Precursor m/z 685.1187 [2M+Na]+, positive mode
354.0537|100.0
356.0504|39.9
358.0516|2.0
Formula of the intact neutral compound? C14H18ClNO4S. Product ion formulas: 354.0537 C14H18ClNNaO4S+. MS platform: Bruker timsTOF Pro 2. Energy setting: 20/40/60 eV combined. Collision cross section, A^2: 247.7.
